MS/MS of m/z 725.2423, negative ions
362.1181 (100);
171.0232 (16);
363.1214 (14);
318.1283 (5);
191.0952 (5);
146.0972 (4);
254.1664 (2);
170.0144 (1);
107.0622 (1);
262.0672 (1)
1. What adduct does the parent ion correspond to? [2M-H]-
2. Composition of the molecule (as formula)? C17H21N3O4S
3. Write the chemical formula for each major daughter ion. 362.1181 C17H20N3O4S-; 318.1283 C16H20N3O2S-; 171.0232 C6H7N2O2S-; 146.0972 C10H12N-
4. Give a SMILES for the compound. CCC(Cc1ccc(NS(=O)(=O)c2cnc3n2CCC3)cc1)C(=O)O
5. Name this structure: 2-[(4-{5H,6H,7H-pyrrolo[1,2-a]imidazole-3-sulfonamido}phenyl)methyl]butanoic acid
6. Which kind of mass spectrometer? Bruker timsTOF Pro 2
7. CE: 60 eV
8. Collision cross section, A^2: 250.4
